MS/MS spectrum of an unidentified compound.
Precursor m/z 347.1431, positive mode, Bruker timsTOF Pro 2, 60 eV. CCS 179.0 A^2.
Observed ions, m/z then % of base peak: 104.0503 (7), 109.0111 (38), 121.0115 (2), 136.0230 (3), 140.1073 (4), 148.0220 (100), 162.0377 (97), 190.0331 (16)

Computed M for [M+H]+: 347.1431 - 1.0073 = 346.1358
Considering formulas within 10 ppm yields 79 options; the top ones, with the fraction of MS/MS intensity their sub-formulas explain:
C11H22N8OS2 +0.1 ppm, 94%
C15H23FN2O4S -1.3 ppm, 94%
C18H22N2O3S +2.1 ppm, 100%
C12H23N6O2PS +5.0 ppm, 100%
Coverage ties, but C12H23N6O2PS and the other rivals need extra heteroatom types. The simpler C18H22N2O3S is right (+2.1 ppm; RDBE 9).
Observed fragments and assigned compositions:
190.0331 C10H8NOS+, loss of C8H15NO2
162.0377 C9H8NS+, loss of C9H15NO3
148.0220 C8H6NS+, loss of C10H17NO3
140.1073 C8H14NO+, loss of C10H9NO2S
136.0230 C7H6NS+, loss of C11H17NO3
104.0503 C7H6N+, loss of C11H17NO3S
Cleaved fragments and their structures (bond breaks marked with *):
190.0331 *C(=O)CCc1nc2ccccc2s1
162.0377 *CCc1nc2ccccc2s1
148.0220 *Cc1nc2ccccc2s1
136.0230 *c1nc2ccccc2s1
Verdict: O=C(O)CCC1CCCCN1C(=O)CCc1nc2ccccc2s1 (formula C18H22N2O3S).
